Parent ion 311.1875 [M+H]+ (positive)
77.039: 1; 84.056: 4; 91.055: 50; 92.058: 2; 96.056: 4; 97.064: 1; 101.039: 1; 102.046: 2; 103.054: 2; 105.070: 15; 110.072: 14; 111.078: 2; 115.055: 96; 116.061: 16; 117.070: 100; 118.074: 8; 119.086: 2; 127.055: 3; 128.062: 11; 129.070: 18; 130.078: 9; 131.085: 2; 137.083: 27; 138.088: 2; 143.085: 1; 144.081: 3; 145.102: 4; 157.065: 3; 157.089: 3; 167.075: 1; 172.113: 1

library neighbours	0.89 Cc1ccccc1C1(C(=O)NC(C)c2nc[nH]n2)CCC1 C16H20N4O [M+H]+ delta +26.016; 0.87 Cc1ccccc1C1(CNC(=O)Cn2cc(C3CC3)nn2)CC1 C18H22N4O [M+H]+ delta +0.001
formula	C18H22N4O
smiles	c12nnc(C)n1CCN(C(=O)C1(c3cccc(C)c3)CCC1)C2
instrument	Bruker timsTOF Pro 2
collision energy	60 eV
ccs	170.5
